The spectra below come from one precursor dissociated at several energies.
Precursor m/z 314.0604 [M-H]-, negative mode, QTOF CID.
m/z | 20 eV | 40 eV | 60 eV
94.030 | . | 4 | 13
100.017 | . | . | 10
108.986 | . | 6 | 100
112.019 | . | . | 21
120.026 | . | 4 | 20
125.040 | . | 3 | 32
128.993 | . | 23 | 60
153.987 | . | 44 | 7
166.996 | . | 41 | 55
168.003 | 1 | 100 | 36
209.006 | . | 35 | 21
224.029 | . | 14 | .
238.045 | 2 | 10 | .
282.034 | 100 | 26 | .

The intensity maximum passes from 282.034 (C13H10ClFNO3-) at low energy to 108.986 (C6H2Cl-) at high energy.
1. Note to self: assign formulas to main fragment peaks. 282.034 C13H10ClFNO3-; 238.045 C12H10ClFNO-; 224.029 C11H8ClFNO-; 168.003 C8H4ClFN-; 166.996 C8H3ClFN-; 153.987 C7H2ClFN-; 128.993 C6H3ClF-; 120.026 C7H3FN-
2. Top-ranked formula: C14H15ClFNO4
3. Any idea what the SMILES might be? C(=O)(NC(C(=O)OC)c1ccc(Cl)c(F)c1)C1CCOC1
